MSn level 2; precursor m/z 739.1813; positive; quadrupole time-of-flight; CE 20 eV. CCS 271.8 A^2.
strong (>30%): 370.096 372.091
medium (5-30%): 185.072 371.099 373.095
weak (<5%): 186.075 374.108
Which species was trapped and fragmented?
[2M+H]+
Deduce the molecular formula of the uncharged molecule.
C19H16ClN3O3
Assigned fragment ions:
370.096 C19H17ClN3O3+
Structure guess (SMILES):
COC(=O)c1ccc(NC(=O)c2cc(C)n(-c3ccccc3)n2)cc1Cl
Putative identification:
methyl 2-chloro-4-(5-methyl-1-phenyl-1H-pyrazole-3-amido)benzoate
